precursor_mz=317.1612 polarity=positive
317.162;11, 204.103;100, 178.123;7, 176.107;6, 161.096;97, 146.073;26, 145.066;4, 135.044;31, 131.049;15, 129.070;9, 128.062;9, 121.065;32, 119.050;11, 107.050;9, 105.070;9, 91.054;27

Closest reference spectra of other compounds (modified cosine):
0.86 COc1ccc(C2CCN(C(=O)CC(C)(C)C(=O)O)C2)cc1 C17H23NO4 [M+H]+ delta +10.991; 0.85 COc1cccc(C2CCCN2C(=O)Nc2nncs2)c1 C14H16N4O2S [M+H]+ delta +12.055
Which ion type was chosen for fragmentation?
[M+H]+
Formula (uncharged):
C16H20N4O3
Annotate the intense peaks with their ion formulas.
204.103 C12H14NO2+, 161.096 C11H13O+, 131.049 C9H7O+, 121.065 C8H9O+, 119.050 C8H7O+, 107.050 C7H7O+, 105.070 C8H9+, 91.054 C7H7+
2D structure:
COc1ccc(C2CCN(C(=O)NCc3nonc3C)C2)cc1
Instrument:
Bruker timsTOF Pro 2
Which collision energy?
20/40/60 eV combined
Collision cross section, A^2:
178.8
